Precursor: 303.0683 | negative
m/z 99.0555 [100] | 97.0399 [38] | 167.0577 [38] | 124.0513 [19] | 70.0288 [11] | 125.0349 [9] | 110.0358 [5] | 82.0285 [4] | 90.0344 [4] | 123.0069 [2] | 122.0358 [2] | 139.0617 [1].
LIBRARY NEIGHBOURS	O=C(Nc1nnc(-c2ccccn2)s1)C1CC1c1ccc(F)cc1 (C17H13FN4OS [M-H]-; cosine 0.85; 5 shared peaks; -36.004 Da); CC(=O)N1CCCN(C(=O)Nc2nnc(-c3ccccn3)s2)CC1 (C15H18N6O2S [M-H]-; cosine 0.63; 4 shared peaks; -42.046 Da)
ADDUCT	[M-H]-
NEUTRAL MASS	304.0742
FORMULA	C12H12N6O2S
FRAGMENTS	125.0349 C5H5N2O2-, 124.0513 C5H6N3O-, 110.0358 C4H4N3O-, 99.0555 C4H7N2O-, 97.0399 C4H5N2O-, 82.0285 C4H4NO-, 70.0288 C3H4NO-
RDBE	10
SMILES	O=C1CN(C(=O)Nc2nnc(-c3ccccn3)s2)CCN1
INSTRUMENT	Bruker timsTOF Pro 2
COLLISION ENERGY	60 eV
CCS	173.0
